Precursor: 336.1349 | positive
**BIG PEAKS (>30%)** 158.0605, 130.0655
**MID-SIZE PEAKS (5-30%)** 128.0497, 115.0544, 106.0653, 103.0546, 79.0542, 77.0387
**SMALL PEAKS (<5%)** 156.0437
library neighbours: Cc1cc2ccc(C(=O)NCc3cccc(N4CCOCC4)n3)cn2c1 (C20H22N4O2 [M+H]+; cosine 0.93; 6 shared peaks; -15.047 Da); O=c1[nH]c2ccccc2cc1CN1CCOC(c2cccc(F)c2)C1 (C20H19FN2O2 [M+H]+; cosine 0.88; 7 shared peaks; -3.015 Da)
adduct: [M+H]+
formula: C19H17N3O3
fragments: 158.0605 C10H8NO+; 130.0655 C9H8N+; 106.0653 C7H8N+
diagnostic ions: 77.0387 = phenyl
smiles: NC(=O)C(NC(=O)Cc1cc2ccccc2[nH]c1=O)c1ccccc1
instrument: Bruker timsTOF Pro 2
collision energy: 60 eV
ccs: 182.2
